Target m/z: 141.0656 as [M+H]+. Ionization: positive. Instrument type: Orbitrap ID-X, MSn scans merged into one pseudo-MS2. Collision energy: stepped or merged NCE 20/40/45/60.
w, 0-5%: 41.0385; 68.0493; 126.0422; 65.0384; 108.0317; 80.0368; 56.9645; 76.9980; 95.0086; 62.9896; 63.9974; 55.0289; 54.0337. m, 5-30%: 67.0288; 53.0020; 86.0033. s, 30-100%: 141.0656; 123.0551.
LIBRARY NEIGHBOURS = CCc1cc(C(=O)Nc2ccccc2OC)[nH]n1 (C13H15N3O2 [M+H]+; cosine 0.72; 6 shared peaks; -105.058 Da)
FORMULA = C6H8N2O2
FRAGMENTS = 126.0422 C5H6N2O2+; 123.0551 C6H7N2O+; 67.0288 C3H3N2+
NEUTRAL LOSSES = CH3 (a methyl radical) to 126.0422; H2O (water) to 123.0551
SMILES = OC(=O)c1cc(CC)[nH]n1
